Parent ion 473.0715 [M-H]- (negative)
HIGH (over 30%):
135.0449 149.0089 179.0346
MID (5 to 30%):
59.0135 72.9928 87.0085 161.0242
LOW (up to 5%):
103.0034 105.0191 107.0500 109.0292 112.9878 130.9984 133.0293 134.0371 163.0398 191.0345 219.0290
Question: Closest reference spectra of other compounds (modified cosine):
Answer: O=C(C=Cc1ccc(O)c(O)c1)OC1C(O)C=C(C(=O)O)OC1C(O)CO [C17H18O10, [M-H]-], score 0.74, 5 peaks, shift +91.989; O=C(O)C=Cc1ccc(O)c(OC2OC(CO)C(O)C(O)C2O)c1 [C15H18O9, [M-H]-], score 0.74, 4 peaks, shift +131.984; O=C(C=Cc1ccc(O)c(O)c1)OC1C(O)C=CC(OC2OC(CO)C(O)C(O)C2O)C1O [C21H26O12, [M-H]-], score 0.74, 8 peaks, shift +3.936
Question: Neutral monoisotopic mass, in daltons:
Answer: 474.0798
Question: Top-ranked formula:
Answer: C22H18O12
Question: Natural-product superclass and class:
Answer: Shikimates and Phenylpropanoids > Phenylpropanoids (C6-C3) > Cinnamic acids and derivatives
Question: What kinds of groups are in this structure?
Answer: carboxylic acid, ester, phenol, benzene ring
Question: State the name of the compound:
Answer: Chicoric acid
Question: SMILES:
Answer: O=C(C=Cc1ccc(O)c(O)c1)OC(C(=O)O)C(OC(=O)C=Cc1ccc(O)c(O)c1)C(=O)O
Question: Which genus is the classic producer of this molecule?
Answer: Echinacea
Question: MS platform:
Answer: Orbitrap ID-X
Question: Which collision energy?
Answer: NCE 60%
